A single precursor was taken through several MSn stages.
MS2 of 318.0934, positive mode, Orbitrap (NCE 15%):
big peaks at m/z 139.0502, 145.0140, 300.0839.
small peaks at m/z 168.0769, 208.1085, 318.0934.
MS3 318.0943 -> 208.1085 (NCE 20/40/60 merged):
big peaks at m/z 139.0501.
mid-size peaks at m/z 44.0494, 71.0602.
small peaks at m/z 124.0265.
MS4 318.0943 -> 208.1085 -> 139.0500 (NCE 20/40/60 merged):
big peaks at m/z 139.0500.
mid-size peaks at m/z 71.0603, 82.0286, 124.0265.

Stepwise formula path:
C12H20N3O3S2+ -(C2H6OS2)-> C10H14N3O2+ -(C4H7N)-> C6H7N2O2+
{"adduct": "[M+H]+", "formula": "C12H19N3O3S2", "smiles": "COc1nn(C)cc1C(=O)NCC1(O)CSCCSC1"}
